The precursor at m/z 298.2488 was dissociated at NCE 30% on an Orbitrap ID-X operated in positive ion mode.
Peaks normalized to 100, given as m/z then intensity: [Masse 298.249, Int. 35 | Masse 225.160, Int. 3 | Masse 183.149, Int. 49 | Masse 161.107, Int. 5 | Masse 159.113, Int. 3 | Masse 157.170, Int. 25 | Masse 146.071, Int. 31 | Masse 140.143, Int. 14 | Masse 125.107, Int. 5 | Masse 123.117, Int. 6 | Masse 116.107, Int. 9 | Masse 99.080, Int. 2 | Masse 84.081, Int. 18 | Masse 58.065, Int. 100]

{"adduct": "[M+H]+", "formula": "C16H31N3O2", "smiles": "C1(C)(C)CC(NC(=O)NC2(C)CCCOC2)CC(C)(C)N1", "name": "1-(3-methyloxan-3-yl)-3-(2,2,6,6-tetramethylpiperidin-4-yl)urea"}
